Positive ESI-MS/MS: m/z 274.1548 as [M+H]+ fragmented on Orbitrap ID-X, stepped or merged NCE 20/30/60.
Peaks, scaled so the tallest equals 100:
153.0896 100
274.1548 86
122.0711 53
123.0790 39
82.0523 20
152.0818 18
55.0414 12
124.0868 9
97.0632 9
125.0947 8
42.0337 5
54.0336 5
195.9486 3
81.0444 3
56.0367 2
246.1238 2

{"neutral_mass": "273.1477", "precursor_ion": "C15H20N3O2+", "fragments": "153.0896 C7H11N3O+, 123.0790 C6H9N3+, 122.0711 C6H8N3+", "formula": "C15H19N3O2", "rdbe": "8", "groups": "benzene ring", "smiles": "CCc1ccccc1OCc1nnc2n1CCOCC2"}
